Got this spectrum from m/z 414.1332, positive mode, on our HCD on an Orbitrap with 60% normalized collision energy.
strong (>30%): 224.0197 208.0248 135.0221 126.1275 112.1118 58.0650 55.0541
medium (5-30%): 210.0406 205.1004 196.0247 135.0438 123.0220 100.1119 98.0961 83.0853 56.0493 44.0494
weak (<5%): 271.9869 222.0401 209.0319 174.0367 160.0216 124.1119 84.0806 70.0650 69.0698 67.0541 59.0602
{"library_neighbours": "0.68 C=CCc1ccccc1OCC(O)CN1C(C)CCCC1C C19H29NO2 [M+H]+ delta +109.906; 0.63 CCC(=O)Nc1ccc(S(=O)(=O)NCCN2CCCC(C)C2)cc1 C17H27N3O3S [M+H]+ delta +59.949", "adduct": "[M+H]+", "formula": "C18H27N3O2S3", "fragments": "126.1275 C8H16N+; 112.1118 C7H14N+; 55.0541 C4H7+", "smiles": "CC(C)c1csc(-c2ccc(S(=O)(=O)NCCN3CCCCC3C)s2)n1", "name": "N-[2-(2-METHYLPIPERIDIN-1-YL)ETHYL]-5-[4-(PROPAN-2-YL)-1,3-THIAZOL-2-YL]THIOPHENE-2-SULFONAMIDE"}
